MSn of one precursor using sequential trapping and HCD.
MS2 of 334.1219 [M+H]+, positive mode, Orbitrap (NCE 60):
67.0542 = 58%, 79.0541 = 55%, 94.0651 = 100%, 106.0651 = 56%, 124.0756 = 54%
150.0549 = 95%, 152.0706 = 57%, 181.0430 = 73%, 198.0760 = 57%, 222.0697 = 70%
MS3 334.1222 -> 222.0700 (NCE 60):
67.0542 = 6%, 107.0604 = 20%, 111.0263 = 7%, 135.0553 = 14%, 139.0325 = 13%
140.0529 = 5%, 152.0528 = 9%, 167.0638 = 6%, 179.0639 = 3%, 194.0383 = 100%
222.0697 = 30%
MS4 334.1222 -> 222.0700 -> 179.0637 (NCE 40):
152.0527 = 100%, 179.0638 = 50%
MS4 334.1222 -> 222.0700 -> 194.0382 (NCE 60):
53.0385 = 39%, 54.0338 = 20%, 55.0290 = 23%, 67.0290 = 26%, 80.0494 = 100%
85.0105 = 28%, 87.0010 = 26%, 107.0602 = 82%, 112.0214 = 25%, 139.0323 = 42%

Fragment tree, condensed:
C16H20N3O3S+ -(C6H8O2)-> C10H12N3OS+ -(CHNO)-> C9H11N2S+
C16H20N3O3S+ -(C6H8O2)-> C10H12N3OS+ -(C2H4)-> C8H8N3OS+
Give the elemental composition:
C16H19N3O3S
Best-matching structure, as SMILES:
O=C(Nc1nc2c(s1)CCCC2)c1coc(C2CCOCC2)n1
